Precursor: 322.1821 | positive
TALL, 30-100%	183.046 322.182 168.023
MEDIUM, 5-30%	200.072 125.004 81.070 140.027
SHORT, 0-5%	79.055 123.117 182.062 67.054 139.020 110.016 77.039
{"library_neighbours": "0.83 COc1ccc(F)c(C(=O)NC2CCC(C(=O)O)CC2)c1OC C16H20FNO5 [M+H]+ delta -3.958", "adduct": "[M+H]+", "formula": "C18H24FNO3", "smiles": "COc1ccc(F)c(OC)c1C(=O)NC1CC2CCCC(C2)C1", "instrument": "Bruker timsTOF Pro 2", "collision_energy": "stepped 20/40/60 eV", "ccs": "176.7"}
